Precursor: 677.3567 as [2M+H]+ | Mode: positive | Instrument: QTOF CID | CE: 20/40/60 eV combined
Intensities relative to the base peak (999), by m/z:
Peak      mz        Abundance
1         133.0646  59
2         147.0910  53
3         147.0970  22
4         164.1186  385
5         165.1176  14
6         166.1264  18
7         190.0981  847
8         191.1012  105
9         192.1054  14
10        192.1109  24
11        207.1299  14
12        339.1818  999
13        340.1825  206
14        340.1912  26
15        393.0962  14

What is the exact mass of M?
338.1743
Which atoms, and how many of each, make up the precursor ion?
C38H45N8O4+
What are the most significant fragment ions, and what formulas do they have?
339.1818 C19H23N4O2+, 190.0981 C10H12N3O+, 164.1186 C9H14N3+, 147.0910 C9H11N2+, 133.0646 C9H9O+
Assign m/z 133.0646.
C9H9O+
What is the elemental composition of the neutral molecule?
C19H22N4O2
double_bond_equivalents:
11
Please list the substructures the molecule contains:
alcohol; urea; benzene ring; pyridine; pyrrolidine
Identify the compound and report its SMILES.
O=C(NC1CCN(c2ccccn2)C1)NC1c2ccccc2CC1O
Compound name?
3-[(1R,2S)-2-hydroxy-2,3-dihydro-1H-inden-1-yl]-1-[1-(pyridin-2-yl)pyrrolidin-3-yl]urea
